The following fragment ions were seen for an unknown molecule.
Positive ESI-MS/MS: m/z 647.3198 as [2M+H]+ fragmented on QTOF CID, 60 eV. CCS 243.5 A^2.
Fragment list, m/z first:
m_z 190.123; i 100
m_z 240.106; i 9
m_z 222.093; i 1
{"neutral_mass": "323.1555", "formula": "C17H25NO3S", "rdbe": "6", "smiles": "CC(C)(C)C(=O)Nc1cccc(CS(=O)C2CCOCC2)c1"}
